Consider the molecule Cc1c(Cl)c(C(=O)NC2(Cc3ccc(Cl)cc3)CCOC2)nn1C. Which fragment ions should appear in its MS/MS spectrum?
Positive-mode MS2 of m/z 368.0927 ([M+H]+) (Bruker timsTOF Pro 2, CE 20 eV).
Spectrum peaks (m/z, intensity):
DOMINANT | 368.0933, 174.0436, 157.0169
INTERMEDIATE | 177.0474, 125.0159
MINOR | 195.0579
